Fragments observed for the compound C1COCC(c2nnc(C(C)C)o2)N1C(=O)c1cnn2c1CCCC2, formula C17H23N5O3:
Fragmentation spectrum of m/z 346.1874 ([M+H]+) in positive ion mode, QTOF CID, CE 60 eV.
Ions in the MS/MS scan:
80.049  23 <C5H6N+>; 94.066  73; 107.060  27 <C6H7N2+>; 108.032  23; 121.041  167 <C6H5N2O+>; 121.077  55 <C7H9N2+>; 149.072  999 <C8H9N2O+>
